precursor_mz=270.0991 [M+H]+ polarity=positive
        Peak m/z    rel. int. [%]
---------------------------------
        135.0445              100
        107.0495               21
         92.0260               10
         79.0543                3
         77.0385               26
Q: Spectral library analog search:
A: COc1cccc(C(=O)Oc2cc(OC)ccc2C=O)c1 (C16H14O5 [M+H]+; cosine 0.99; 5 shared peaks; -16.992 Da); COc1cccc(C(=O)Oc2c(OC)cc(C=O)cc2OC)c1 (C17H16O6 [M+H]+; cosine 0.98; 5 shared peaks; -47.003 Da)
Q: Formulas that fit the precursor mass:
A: C13H11N5O2 (+2.0 ppm), C13H19NOS2 (+3.8 ppm), C10H15ClF3N3 (+4.3 ppm), C10H17F2NO3S (+7.8 ppm); 19 CHNOPSFCl formulas within 10 ppm
Q: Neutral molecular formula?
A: C13H11N5O2
Q: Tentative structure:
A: COc1ccc(C(=O)Nc2ccnc3ncnn23)cc1
Q: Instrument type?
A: Bruker timsTOF Pro 2
Q: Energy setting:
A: 40 eV
Q: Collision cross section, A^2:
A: 161.8
